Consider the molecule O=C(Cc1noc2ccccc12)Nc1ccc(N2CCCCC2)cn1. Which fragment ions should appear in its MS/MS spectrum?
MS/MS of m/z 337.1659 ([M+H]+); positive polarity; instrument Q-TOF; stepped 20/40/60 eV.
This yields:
ABUNDANT [30-100%] | 178.1347 [C10H16N3+], 204.1140 [C11H14N3O+], 337.1670 [C19H21N4O2+]
LESS ABUNDANT [5-30%] | 95.0612 [C5H7N2+], 161.1080 [C10H13N2+], 176.1193 [C10H14N3+], 177.1264, 319.1566 [C19H19N4O+]
